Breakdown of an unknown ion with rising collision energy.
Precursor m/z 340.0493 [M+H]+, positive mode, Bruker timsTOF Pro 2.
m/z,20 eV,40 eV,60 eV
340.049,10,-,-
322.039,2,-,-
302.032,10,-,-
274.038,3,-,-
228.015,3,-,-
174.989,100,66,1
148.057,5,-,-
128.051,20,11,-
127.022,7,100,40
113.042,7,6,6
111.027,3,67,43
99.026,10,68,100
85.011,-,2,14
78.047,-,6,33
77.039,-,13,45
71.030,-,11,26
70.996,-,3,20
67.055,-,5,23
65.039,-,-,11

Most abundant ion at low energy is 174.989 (C6H7O2S2+); at high energy it is 99.026 (C5H7S+).
{"fragments": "174.989 C6H7O2S2+, 128.051 C6H7FNO+, 111.027 C6H7S+, 99.026 C5H7S+, 77.039 C3H6FO+, 71.030 C4H4F+", "formula": "C12H15F2NO4S2", "smiles": "Cc1cc(C)c(S(=O)(=O)N2CCC(F)(F)C(C(=O)O)C2)s1"}
